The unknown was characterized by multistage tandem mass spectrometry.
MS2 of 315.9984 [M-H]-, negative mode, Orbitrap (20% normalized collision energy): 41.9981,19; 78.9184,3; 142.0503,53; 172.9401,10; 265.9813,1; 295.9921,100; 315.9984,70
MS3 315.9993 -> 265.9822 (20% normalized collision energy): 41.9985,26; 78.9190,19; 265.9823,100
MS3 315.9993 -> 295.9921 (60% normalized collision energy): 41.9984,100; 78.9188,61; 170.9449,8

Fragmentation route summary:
C12H12BrFNO3- -(CH3FO)-> C11H9BrNO2-
C12H12BrFNO3- -(FH)-> C12H11BrNO3-
{"formula": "C12H13BrFNO3", "smiles": "O=C(NC1(CO)CCOC1)c1ccc(Br)cc1F"}
